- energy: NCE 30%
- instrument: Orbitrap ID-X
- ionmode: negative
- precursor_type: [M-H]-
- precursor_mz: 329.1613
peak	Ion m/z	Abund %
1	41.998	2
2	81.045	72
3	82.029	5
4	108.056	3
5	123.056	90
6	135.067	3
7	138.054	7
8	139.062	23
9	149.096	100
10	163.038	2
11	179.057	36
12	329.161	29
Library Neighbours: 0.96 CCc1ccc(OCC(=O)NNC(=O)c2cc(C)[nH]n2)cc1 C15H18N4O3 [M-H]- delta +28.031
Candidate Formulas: C13H26F3N2O2P (+0.5 ppm), C17H22N4O3 (-1.9 ppm), C11H27ClN4O5 (+4.8 ppm); 22 CHNOPSFCl formulas within 5 ppm
Formula: C17H22N4O3
Precursor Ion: C17H21N4O3-
Fragments: 179.057 C7H7N4O2-, 149.096 C10H13O-, 81.045 C4H5N2-
Smiles: Cc1ccc(C(C)C)c(OCC(=O)NNC(=O)c2cc(C)[nH]n2)c1
Name: N'-[(2-isopropyl-5-methylphenoxy)acetyl]-3-methyl-1H-pyrazole-5-carbohydrazide
